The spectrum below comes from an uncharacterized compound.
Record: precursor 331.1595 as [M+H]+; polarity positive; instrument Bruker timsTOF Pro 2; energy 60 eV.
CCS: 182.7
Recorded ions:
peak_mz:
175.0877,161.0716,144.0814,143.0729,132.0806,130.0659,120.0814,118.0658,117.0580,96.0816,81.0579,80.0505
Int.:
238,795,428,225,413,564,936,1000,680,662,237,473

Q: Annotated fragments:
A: 161.0716 C9H9N2O+, 120.0814 C8H10N+, 118.0658 C8H8N+
Q: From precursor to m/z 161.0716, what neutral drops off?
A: C8H14N2S
Q: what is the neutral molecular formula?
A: C17H22N4OS
Q: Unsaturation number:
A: 9
Q: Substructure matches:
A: tertiary amine; urea; pyridine; pyrrolidine; thiophene
Q: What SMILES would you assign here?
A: Cc1cscc1NC(=O)NCC1CCN(C)C1c1cccnc1
